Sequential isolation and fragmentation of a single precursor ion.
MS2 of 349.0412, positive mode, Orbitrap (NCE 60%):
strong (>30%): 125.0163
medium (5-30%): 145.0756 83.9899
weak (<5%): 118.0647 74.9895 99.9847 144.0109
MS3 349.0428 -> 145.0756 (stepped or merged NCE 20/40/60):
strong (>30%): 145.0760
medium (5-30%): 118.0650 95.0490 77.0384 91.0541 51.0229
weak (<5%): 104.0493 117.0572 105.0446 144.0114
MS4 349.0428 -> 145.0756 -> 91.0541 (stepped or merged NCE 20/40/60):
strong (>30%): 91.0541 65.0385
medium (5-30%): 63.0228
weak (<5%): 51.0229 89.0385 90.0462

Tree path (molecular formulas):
C14H13N4O3S2+ -(C5H4N2O3S2)-> C9H9N2+ -(C2H2N2)-> C7H7+
{"adduct": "[M+H]+", "formula": "C14H12N4O3S2", "smiles": "Cc1ncc(C(=O)NS(=O)(=O)c2cnn(-c3ccccc3)c2)s1"}
